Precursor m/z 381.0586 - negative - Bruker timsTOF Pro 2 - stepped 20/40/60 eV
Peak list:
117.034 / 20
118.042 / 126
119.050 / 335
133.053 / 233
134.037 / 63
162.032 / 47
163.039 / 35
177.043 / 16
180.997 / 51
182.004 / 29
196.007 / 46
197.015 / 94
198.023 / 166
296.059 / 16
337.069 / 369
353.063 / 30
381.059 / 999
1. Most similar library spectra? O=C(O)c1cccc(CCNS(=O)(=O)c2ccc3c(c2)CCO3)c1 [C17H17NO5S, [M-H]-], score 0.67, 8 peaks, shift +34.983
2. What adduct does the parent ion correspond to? [M-H]-
3. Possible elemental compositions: C16H18N2O5S2 (+0.4 ppm), C11H25Cl2N2O4PS (+2.4 ppm), C14H7FN10O3 (-7.3 ppm), C22H11FN4S (-7.8 ppm), C17H14F3N2O3P (-9.3 ppm); 196 CHNOPSFCl formulas within 10 ppm
4. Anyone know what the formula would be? C16H18N2O5S2
5. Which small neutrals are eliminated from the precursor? CO2 (carbon dioxide) to 337.069
6. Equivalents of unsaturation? 9
7. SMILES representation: O=S(=O)(NC(C)(CC)c1nccs1)c1ccc2c(c1)CC(C(=O)O)O2
